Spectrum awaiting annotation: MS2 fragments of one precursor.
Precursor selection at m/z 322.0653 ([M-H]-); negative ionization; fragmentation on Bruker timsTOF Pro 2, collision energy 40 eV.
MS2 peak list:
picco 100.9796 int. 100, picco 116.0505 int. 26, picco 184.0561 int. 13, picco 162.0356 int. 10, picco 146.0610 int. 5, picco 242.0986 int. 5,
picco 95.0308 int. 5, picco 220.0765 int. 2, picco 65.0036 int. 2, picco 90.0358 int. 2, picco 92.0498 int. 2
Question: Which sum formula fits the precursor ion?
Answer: C16H14ClFNO3-
Question: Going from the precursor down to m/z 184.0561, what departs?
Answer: C4H7ClO3
Question: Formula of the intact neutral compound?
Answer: C16H15ClFNO3
Question: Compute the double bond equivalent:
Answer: 9
Question: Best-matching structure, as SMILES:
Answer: O=C(NC1(c2cccc(F)c2)CCOCC1)c1ccoc1Cl
Question: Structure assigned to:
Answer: 2-chloro-N-[4-(3-fluorophenyl)oxan-4-yl]furan-3-carboxamide
